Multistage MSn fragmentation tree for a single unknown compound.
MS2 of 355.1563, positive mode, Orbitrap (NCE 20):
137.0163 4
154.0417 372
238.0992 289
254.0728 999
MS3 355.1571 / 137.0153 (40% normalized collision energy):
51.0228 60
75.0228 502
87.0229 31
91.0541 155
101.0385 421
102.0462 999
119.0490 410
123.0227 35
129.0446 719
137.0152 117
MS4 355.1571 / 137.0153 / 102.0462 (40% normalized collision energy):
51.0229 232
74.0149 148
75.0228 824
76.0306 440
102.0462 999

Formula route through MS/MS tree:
C21H24ClN2O+, minus C13H18N2O gives C8H6Cl+, minus Cl gives C8H6+
Precursor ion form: [M+H]+. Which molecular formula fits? C21H23ClN2O. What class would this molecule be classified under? Indoles. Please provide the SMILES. CC(C)CC(=O)NCC(c1ccccc1Cl)c1c[nH]c2ccccc12.
